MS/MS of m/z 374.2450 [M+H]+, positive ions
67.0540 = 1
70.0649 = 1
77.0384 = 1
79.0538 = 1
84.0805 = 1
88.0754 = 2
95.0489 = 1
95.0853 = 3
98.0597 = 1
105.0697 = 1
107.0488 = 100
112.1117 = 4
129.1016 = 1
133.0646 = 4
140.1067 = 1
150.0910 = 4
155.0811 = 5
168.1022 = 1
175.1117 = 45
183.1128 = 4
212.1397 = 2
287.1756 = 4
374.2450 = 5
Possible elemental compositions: C12H33FN7O3P (+2.9 ppm), C15H33F2N3O5 (-3.0 ppm), C21H31N3O3 (+3.2 ppm), C11H29F2N9O3 (+4.2 ppm); 15 CHNOPSFCl formulas within 5 ppm
Suggest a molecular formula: C21H31N3O3
Characteristic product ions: 107.0488 = hydroxybenzyl
Structure, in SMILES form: O=C(NCc1ccc(OC2CCCC2)cc1)N1CCC(N2CCOCC2)C1
Instrument: Orbitrap ID-X
CE: merged NCE 20/30/60
